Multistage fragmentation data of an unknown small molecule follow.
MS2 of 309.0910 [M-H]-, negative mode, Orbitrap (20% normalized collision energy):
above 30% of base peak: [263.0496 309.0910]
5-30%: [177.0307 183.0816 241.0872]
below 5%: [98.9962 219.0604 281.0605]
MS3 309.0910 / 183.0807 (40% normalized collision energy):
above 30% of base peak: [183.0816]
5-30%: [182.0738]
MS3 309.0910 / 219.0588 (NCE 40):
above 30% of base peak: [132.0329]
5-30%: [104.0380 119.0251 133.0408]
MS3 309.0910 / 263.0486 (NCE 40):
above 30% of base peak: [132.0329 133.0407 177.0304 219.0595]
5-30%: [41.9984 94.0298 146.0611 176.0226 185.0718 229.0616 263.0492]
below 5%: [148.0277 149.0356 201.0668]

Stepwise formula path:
C14H17N2O4S-, minus C3H6O3 gives C11H11N2OS-
C14H17N2O4S-, minus C2H6O gives C12H11N2O3S-
What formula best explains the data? C14H18N2O4S. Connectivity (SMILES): CCOC(=O)CNC(=O)c1ccnc(OC2CCSC2)c1.
